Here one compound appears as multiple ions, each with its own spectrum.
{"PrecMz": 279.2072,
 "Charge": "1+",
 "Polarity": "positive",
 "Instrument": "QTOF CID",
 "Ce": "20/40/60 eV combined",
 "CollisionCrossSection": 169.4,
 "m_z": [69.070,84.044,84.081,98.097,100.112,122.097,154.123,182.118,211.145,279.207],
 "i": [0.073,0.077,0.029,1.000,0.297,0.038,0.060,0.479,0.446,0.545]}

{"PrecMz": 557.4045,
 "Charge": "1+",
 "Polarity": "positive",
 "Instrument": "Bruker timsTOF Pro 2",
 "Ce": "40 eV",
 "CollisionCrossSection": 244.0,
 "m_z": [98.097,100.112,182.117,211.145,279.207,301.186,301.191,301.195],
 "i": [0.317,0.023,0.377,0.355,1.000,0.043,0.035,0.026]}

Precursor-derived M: 278.1999 from 279.2072 as [M+H]+, 278.1986 from 557.4045 as [2M+H]+.
{"formula": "C16H26N2O2", "fragments": "from the [2M+H]+ precursor, 279.207 C16H27N2O2+, 211.145 C11H19N2O2+, 182.117 C10H16NO2+, 98.097 C6H12N+", "smiles": "C=C(C)CN(CC)C(=O)C1CC(=O)N(C2CCCC2)C1"}
